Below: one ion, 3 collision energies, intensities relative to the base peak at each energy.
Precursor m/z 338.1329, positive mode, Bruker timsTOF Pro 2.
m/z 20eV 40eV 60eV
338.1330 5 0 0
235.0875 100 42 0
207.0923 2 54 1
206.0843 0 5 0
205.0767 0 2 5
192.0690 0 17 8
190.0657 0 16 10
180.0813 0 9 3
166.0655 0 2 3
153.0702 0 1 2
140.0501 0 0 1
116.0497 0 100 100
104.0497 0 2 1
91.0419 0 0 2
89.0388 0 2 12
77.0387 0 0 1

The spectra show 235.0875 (C15H11N2O+) as the strongest signal at low energy, with 116.0497 (C8H6N+) taking its place at high energy.
- PRECURSOR_TYPE: [M+H]+
- Determine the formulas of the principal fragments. 235.0875 C15H11N2O+, 207.0923 C14H11N2+, 192.0690 C13H8N2+, 190.0657 C14H8N+, 116.0497 C8H6N+, 89.0388 C7H5+
- Assigned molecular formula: C19H19N3OS
- Report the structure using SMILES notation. c1cc(CNc2cccc(C(=O)N3CCSCC3)c2)ccc1C#N
